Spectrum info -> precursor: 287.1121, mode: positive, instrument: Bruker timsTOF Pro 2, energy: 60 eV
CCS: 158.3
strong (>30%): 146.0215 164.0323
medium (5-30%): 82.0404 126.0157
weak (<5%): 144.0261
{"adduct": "[M+H]+", "neutral_mass": "286.1041", "formula": "C12H13F3N4O", "smiles": "CC(C)n1ncnc1Cn1cc(C(F)(F)F)ccc1=O"}
